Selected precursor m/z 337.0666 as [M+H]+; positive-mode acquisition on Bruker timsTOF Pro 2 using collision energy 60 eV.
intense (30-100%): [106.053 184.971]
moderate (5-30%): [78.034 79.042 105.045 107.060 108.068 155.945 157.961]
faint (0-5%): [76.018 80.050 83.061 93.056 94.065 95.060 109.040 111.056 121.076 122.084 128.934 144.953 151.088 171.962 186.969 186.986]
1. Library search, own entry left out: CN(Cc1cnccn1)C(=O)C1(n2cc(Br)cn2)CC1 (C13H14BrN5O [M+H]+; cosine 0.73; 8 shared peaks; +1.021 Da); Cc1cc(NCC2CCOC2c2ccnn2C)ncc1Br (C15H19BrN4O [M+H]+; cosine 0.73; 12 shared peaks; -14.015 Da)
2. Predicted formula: C14H17BrN4O
3. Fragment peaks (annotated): 184.971 C6H6BrN2+, 157.961 C5H5BrN+, 155.945 C5H3BrN+, 108.068 C6H8N2+, 107.060 C6H7N2+, 106.053 C6H6N2+, 105.045 C6H5N2+, 79.042 C5H5N+
4. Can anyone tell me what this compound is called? rac-5-bromo-N-{[(2R,3S)-2-(1-methyl-1H-pyrazol-4-yl)oxolan-3-yl]methyl}pyridin-3-amine
5. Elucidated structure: Cn1cc(C2OCCC2CNc2cncc(Br)c2)cn1
